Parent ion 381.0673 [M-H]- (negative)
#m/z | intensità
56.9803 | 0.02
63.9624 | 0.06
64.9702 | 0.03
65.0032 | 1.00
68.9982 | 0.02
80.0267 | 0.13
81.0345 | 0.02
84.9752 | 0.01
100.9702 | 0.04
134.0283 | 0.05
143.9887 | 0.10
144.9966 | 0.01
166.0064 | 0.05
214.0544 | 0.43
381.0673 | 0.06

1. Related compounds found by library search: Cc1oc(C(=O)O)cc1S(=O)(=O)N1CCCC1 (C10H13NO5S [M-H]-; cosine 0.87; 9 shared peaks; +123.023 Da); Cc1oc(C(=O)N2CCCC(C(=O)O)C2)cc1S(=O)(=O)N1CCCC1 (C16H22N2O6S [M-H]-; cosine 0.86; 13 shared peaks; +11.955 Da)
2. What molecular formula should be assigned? C17H19ClN2O4S
3. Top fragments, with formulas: 214.0544 C9H12NO3S-; 166.0064 C8H5ClNO-; 134.0283 C4H8NO2S-; 100.9702 C3HO2S-; 63.9624 O2S-
4. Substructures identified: amide, sulfonamide, benzene ring, pyrrolidine, furan, aryl chloride
5. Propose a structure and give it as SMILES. Cc1ccc(Cl)cc1NC(=O)c1cc(S(=O)(=O)N2CCCC2)c(C)o1
6. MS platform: Orbitrap ID-X, MSn scans merged into one pseudo-MS2
7. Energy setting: merged NCE 20/30/40/60
